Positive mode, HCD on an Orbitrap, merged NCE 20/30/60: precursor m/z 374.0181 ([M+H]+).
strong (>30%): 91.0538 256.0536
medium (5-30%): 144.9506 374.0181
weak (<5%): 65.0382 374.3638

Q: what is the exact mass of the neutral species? 373.0110. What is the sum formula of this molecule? C17H12ClN3OS2. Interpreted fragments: 256.0536 C13H10N3OS+; 144.9506 C5H2ClOS+; 91.0538 C7H7+. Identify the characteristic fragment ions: 91.0538 = benzyl/tropylium. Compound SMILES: N#Cc1c(NCc2ccccc2)sc(C(=O)c2ccc(Cl)s2)c1N.
